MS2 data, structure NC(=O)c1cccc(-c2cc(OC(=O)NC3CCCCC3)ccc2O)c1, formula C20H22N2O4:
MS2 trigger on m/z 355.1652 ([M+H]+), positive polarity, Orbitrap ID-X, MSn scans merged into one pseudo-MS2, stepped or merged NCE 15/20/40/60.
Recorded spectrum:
Major [over 30%]	115.0543, 128.0621, 141.0700 [C11H9+], 213.0550 [C13H9O3+], 230.0817 [C13H12NO3+]
Moderate [5 to 30%]	157.0649 [C11H9O+], 185.0600 [C12H9O2+], 187.0757 [C12H11O2+]
